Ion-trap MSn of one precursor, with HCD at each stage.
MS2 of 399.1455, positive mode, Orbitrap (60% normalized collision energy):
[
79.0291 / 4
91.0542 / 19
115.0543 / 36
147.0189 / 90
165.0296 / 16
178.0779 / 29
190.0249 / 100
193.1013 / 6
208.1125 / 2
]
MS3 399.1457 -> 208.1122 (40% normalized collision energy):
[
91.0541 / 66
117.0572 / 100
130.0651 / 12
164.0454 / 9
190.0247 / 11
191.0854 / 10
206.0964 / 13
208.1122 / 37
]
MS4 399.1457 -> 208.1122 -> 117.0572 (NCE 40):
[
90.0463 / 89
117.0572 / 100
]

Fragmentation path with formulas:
C23H19N4O3+ -(C8H5N3O3)-> C15H14N+ -(C7H7)-> C8H7N+
1. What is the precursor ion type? [M+H]+
2. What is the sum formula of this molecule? C23H18N4O3
3. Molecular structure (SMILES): O=C(c1cnc2[nH]c(=O)[nH]c(=O)c2c1)N1Cc2ccccc2C(c2ccccc2)C1
